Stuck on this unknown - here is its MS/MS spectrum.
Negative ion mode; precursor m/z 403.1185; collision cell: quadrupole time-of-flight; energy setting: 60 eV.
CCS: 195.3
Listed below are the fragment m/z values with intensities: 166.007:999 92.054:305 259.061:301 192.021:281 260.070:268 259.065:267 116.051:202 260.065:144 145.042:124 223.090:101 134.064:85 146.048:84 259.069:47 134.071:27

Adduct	[M+HCOO]-
Formula	C18H19ClN4O2
Smiles	NC(=O)Nc1cccc(C(=O)N2CCNCC2c2cccc(Cl)c2)c1
